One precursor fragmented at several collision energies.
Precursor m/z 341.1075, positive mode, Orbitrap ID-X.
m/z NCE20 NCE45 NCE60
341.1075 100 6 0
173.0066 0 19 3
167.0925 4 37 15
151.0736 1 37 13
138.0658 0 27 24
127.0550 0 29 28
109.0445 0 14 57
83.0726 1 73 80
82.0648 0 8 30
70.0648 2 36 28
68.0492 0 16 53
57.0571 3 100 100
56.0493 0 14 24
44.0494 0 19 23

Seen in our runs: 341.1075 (C14H18FN4O3S+) tops the low-energy scan, 57.0571 (C3H7N+) tops the high-energy scan.
adduct	[M+H]+
fragments	173.0066 C7H6FO2S+, 167.0925 C7H11N4O+, 151.0736 C7H9N3O+, 138.0658 C6H8N3O+, 109.0445 C7H6F+, 83.0726 C5H9N+, 82.0648 C5H8N+, 70.0648 C4H8N+
formula	C14H17FN4O3S
smiles	[nH]1nc(C2CCCN(S(=O)(=O)c3cc(C)cc(F)c3)C2)[nH]c1=O
name	5-[1-(3-fluoro-5-methylbenzenesulfonyl)piperidin-3-yl]-2,3-dihydro-1H-1,2,4-triazol-3-one
